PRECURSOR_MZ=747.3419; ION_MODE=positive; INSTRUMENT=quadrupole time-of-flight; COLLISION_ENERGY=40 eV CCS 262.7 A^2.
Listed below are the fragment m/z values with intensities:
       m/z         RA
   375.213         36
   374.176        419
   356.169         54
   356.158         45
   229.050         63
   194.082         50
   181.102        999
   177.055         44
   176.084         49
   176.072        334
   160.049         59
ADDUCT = [2M+H]+
NEUTRAL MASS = 373.1678
FORMULA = C24H23NO3
SMILES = O=C(CCc1ccccc1C(=O)O)NC(Cc1ccccc1)c1ccccc1
